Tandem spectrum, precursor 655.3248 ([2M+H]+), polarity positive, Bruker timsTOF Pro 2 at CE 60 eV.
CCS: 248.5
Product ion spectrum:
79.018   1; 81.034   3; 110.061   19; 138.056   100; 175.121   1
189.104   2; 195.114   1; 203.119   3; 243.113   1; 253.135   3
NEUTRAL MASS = 327.1583
FORMULA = C18H21N3O3
FRAGMENTS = 203.119 C12H15N2O+, 138.056 C7H8NO2+, 110.061 C6H8NO+
SMILES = CNC(=O)c1ccc(CN(C)C2CCN(c3ccccc3)C2=O)o1
NAME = N-methyl-5-{[methyl(2-oxo-1-phenylpyrrolidin-3-yl)amino]methyl}furan-2-carboxamide
